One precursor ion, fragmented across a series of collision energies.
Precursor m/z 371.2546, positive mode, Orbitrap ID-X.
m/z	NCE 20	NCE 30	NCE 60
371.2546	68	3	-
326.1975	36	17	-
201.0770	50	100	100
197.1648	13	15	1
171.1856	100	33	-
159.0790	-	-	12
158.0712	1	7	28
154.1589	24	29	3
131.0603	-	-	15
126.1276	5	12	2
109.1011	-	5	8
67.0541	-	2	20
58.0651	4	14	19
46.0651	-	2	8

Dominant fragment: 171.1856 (C10H23N2+) at low energy, 201.0770 (C10H9N4O+) at high energy.
1. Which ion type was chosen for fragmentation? [M+H]+
2. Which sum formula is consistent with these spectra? C20H30N6O
3. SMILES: CN(C)C(CNC(=O)NCc1ccc(-n2ccnc2)nc1)C1CCCCC1
